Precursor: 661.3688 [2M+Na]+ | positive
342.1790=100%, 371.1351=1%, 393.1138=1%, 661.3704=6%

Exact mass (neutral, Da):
319.1896
From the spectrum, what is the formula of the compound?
C17H25N3O3
Instrument:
Bruker timsTOF Pro 2
Which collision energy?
stepped 20/40/60 eV
Collision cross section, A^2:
246.9
